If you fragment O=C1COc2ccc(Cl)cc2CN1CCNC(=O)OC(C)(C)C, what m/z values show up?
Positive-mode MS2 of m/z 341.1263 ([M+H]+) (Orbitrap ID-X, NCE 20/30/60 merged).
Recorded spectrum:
56.0494 (24, C3H6N+), 153.0101 (4, C8H6ClO+), 188.0705 (17, C11H10NO2+), 189.0782 (14), 208.0287 (3, C11H9ClO2+), 214.1339 (6), 224.0473 (100, C11H11ClNO2+), 241.0739 (39, C11H14ClN2O2+)
